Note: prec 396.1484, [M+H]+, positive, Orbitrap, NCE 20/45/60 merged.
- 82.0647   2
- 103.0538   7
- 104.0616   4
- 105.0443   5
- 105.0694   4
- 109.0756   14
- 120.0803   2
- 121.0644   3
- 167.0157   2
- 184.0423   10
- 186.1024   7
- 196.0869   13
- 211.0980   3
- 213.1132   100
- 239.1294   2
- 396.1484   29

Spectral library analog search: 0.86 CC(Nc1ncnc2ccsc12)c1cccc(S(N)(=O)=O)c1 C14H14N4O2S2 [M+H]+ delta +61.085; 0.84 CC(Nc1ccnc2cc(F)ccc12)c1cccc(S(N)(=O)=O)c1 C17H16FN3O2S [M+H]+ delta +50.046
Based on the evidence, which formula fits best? C20H21N5O2S
Propose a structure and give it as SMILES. CC(Nc1nc(-c2cccnc2)nc2c1CCC2)c1cccc(S(N)(=O)=O)c1
